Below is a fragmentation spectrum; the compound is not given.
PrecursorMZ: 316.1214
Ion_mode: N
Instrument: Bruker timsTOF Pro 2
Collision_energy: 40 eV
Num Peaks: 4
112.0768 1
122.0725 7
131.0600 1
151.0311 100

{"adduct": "[M-H]-", "formula": "C15H16FN5O2", "smiles": "Cc1nnc(C2OCCC2CNc2nc3cccc(F)c3o2)[nH]1"}
